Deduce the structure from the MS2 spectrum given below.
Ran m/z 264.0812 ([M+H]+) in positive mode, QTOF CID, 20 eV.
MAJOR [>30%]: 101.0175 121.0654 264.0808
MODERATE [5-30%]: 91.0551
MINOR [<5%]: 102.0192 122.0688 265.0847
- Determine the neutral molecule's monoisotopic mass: 263.0728
- Formula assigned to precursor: C12H14N3O2S+
- Peak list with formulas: 121.0654 C8H9O+, 101.0175 C3H5N2S+, 91.0551 C7H7+
- The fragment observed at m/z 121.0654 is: C8H9O+
- m/z 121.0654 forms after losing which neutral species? C4H5N3OS
- Which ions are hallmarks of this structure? 91.0551 = benzyl/tropylium
- Top-ranked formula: C12H13N3O2S
- rdbe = 8
- Annotated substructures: amide, methoxy, benzene ring
- SMILES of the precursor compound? COc1ccccc1CNC(=O)c1snnc1C
- State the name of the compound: N-[(2-methoxyphenyl)methyl]-4-methyl-1,2,3-thiadiazole-5-carboxamide
